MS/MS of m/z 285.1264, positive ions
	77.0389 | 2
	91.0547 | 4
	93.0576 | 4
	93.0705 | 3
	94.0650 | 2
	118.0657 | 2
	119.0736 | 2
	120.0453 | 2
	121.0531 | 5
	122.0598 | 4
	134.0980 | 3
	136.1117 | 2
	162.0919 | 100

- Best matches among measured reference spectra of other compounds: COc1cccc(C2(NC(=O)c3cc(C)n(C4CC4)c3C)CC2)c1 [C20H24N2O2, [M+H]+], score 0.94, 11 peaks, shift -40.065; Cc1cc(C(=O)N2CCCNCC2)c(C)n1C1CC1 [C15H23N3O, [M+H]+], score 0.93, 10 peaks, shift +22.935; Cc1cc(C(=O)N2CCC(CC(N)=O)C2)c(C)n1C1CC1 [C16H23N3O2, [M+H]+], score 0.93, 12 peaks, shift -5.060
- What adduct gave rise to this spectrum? [M+H]+
- MolecularFormula: C13H20N2O3S
- Interpreted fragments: 162.0919 C10H12NO+; 121.0531 C7H7NO+; 91.0547 C7H7+
- Compound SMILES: Cc1cc(C(=O)NCCS(C)(=O)=O)c(C)n1C1CC1
- Which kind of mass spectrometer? Bruker timsTOF Pro 2
- Which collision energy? 20/40/60 eV combined
- Collision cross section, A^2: 237.4
